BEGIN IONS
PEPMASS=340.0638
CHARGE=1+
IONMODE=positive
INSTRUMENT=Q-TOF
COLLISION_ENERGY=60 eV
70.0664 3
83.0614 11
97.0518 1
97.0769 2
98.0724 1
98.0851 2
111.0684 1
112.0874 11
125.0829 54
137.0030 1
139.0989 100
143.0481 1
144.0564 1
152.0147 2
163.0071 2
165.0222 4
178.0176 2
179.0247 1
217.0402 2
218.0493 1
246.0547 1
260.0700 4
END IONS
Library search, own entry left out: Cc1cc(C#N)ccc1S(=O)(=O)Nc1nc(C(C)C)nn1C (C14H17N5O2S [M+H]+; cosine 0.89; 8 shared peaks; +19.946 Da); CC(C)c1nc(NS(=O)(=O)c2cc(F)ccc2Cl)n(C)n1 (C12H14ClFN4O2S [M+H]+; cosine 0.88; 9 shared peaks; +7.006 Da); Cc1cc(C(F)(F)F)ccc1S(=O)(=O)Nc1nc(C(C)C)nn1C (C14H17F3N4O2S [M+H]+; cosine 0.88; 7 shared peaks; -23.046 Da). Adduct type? [M+H]+. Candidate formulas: C13H14ClN5O2S (+2.5 ppm), C8H20ClFN3O4PS (-5.7 ppm), C12H11FN5O4P (+9.6 ppm); 97 CHNOPSFCl formulas within 10 ppm. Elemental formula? C13H14ClN5O2S. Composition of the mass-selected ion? C13H15ClN5O2S+. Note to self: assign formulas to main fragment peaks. 139.0989 C6H11N4+, 125.0829 C5H9N4+, 112.0874 C5H10N3+. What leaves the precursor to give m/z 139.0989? C7H4ClNO2S. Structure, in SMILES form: c1cc(Cl)c(C#N)c(S(=O)(=O)Nc2nc(C(C)C)nn2C)c1. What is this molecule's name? 3-chloro-2-cyano-N-[1-methyl-3-(propan-2-yl)-1H-1,2,4-triazol-5-yl]benzene-1-sulfonamide.
